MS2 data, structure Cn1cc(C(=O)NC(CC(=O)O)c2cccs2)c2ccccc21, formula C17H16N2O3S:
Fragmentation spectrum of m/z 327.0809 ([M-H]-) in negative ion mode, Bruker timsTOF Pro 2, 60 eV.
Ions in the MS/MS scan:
BIG PEAKS (above 30% of base peak): 82.9963 / 130.0656 / 128.0492 / 109.0116 / 157.0524 | MID-SIZE PEAKS (5-30%): 116.0539 / 116.0489 / 181.0519 / 217.0751 / 172.0775
Ion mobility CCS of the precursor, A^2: 184.2
